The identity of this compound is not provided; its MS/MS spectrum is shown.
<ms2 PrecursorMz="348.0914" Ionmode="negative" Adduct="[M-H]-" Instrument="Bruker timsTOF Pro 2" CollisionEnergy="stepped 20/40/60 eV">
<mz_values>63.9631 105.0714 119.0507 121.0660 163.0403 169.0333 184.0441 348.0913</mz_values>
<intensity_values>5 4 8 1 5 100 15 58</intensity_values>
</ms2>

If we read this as [M-H]-, the neutral should be 348.0914 + 1.0073 = 349.0987 Da.
Accurate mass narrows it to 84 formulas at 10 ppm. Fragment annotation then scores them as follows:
C17H19NO5S +0.8 ppm, 100%
C10H19N7O3S2 -1.2 ppm, 100%
C15H21F2NO2S2 +1.4 ppm, 100%
C14H20FNO6S -2.5 ppm, 100%
C12H20ClN5O3S +3.3 ppm, 100%
Equally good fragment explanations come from C17H19NO5S and C10H19N7O3S2. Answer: C17H19NO5S, with +0.8 ppm error and RDBE 9.
Major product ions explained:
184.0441 C8H10NO2S-, loss of C9H8O3
169.0333 C8H9O2S-, loss of C9H9NO3
163.0403 C9H7O3-, loss of C8H11NO2S
119.0507 C8H7O-, loss of C9H11NO4S
63.9631 O2S-, loss of C17H18NO3
The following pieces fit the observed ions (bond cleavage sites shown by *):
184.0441 *NS(=O)(=O)c1ccccc1CC
169.0333 *S(=O)(=O)c1ccccc1CC
163.0403 *C(Cc1ccc(O)cc1)C(=O)O
119.0507 *C(*)Cc1ccc(O)cc1
Annotation: c1cc(CC(NS(=O)(=O)c2ccccc2CC)C(=O)O)ccc1O, C17H19NO5S
